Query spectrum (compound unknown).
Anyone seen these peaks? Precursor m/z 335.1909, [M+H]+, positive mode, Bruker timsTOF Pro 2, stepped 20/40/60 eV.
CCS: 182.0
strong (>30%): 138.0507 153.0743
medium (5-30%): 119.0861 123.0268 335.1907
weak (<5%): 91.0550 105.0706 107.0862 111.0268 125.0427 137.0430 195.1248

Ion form [M+H]+; neutral M computed as 335.1909 - 1.0073 = 334.1836.
29 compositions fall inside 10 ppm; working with C17H26N4OS (+2.7 ppm; RDBE 7).
Can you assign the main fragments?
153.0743 C9H13S+, loss of C8H14N4O
138.0507 C8H10S+, loss of C9H17N4O
123.0268 C7H7S+, loss of C10H20N4O
It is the C17H26N4OS compound drawn as n1cn(CC)c(C2CN(Cc3ccc(C(C)(C)C)s3)CCO2)n1.
